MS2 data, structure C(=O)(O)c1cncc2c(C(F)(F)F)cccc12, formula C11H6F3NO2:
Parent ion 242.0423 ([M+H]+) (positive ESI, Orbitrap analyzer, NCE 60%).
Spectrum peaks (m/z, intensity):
214.0476 100 C10H7F3NO+
198.0525 80 C10H7F3N+
151.0354 68
196.0368 63 C10H5F3N+
178.0464 30 C10H6F2N+
158.0400 18 C10H5FN+
176.0307 15 C10H4F2N+
242.0423 14 C11H7F3NO2+
171.0417 14
129.0573 12 C9H7N+
194.0411 10 C10H6F2NO+
174.0352 8 C10H5FNO+
102.0464 6
148.0557 5
169.0462 4
